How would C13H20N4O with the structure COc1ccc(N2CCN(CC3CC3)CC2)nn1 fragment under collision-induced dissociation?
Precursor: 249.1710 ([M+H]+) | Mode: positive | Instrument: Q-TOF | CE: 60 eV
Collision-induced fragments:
[109.064, 1000]
[121.077, 720]
[122.035, 477]
[136.051, 983]
[137.059, 703]
[138.066, 558]
[152.082, 451]
Collision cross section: 157.9
